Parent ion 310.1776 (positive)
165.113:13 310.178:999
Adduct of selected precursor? [M+H]+
Molecular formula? C16H19N7
Calculate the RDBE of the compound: 11
Identify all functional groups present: nitrile, pyridine, piperazine
Best-matching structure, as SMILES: CN(C)c1ccc(N2CCN(c3cnccc3C#N)CC2)nn1
Instrument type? Orbitrap ID-X
Collision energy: NCE 20%
